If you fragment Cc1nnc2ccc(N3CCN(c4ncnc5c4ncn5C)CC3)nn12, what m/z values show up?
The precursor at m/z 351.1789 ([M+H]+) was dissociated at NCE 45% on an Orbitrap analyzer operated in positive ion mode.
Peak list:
351.1783/31  282.1209/2  217.1196/2  202.1086/88  188.0930/2  176.0930/100  162.0772/4  150.0773/6  149.0821/3  135.0664/12  107.0602/4  96.0806/2  70.0650/5
